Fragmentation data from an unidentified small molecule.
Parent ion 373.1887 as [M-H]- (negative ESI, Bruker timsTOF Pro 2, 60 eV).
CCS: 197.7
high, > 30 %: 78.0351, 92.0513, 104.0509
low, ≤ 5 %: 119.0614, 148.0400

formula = C19H26N4O4
smiles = O=C(NC(Cc1ccncc1)C(=O)O)C1CCN(C(=O)N2CCCC2)CC1
name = 3-(pyridin-4-yl)-2-{[1-(pyrrolidine-1-carbonyl)piperidin-4-yl]formamido}propanoic acid
